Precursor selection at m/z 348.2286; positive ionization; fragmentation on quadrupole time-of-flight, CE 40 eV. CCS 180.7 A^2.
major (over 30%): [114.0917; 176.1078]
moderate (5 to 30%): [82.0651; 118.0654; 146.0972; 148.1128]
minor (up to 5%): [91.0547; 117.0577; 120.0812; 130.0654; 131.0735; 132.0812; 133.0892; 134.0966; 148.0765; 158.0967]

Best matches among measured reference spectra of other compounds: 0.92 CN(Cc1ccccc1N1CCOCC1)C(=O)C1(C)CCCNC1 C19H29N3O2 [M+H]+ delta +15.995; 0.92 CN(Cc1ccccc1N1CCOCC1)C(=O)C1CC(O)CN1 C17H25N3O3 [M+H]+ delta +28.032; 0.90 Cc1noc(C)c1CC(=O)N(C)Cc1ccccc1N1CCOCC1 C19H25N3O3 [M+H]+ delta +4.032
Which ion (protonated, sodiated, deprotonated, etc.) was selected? [M+H]+
Which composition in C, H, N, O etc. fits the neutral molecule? C19H29N3O3
Peak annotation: 176.1078 C11H14NO+, 148.1128 C10H14N+, 146.0972 C10H12N+, 118.0654 C8H8N+, 114.0917 C6H12NO+
Predicted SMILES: COCC1(C(=O)N(C)Cc2ccccc2N2CCOCC2)CCCN1
